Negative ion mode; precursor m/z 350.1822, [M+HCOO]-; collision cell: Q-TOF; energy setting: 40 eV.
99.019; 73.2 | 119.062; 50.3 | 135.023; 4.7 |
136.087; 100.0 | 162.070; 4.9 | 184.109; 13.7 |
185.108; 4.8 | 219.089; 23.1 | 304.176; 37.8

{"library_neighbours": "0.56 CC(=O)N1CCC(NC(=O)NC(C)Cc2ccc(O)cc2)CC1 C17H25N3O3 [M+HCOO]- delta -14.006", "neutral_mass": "305.1852", "formula": "C15H23N5O2", "fragments": "304.176 C15H22N5O2-, 219.089 C10H11N4O2-, 184.109 C8H14N3O2-, 136.087 C7H10N3-, 119.062 C7H7N2-, 99.019 C3H3N2O2-", "smiles": "N1(C(=O)CNC(=O)NC2CCc3[nH]cnc3C2)CCCCC1"}
